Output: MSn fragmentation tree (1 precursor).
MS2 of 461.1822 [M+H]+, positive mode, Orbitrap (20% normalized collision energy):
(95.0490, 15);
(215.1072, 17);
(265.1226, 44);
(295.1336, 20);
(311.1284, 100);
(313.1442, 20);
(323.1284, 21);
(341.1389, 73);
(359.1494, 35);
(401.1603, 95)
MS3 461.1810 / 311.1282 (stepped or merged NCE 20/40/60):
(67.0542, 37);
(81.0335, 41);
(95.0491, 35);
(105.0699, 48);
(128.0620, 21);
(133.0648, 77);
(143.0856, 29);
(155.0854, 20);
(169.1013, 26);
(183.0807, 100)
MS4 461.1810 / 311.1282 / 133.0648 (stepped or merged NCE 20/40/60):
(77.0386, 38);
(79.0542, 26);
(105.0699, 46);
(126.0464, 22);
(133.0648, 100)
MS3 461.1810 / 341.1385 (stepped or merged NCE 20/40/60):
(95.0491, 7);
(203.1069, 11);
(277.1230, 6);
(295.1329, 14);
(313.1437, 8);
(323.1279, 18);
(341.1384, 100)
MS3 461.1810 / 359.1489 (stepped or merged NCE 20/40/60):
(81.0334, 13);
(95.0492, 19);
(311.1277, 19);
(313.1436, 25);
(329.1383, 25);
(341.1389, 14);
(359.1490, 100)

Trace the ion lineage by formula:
C24H29O9+, minus C5H10O5 gives C19H19O4+, minus C10H10O3 gives C9H9O+
C24H29O9+, minus C4H8O4 gives C20H21O5+
C24H29O9+, minus C4H6O3 gives C20H23O6+
Which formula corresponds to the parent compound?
C24H28O9
What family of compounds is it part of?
Lipids and lipid-like molecules > Prenol lipids > Terpene lactones
From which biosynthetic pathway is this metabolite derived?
Terpenoids > Diterpenoids
What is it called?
Teucryeminone
In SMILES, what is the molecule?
CC(=O)OCC12C(=O)CC(C)C3(CC(c4ccoc4)OC3=O)C1CCC(OC(C)=O)C21CO1
